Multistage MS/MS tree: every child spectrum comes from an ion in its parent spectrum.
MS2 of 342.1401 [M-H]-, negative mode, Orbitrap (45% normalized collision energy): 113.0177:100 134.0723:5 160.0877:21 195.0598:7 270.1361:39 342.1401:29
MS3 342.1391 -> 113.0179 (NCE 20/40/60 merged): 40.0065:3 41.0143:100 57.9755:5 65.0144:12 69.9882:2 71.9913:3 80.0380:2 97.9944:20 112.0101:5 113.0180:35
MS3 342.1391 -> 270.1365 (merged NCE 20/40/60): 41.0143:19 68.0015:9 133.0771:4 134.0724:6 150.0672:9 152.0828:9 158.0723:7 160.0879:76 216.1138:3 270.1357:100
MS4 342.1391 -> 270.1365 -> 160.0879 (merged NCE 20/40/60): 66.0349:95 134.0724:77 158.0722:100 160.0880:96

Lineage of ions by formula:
C17H20N5OS- -(C13H15N3O)-> C4H5N2S-
{"formula": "C17H21N5OS", "smiles": "Cc1csc(NC(=O)C2CCCN(c3cc4c(nn3)CCC4)C2)n1"}
